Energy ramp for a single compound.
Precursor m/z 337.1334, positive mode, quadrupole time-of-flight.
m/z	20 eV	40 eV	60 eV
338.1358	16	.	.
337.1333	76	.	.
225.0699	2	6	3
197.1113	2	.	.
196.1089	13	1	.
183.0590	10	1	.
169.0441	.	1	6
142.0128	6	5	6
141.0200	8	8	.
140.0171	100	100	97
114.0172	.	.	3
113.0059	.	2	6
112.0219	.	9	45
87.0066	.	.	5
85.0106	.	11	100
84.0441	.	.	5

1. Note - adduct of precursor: [M+H]+
2. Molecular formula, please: C15H20N4O3S
3. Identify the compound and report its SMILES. CCc1ncsc1C(=O)N1CCOC(c2nnc(C(C)C)o2)C1
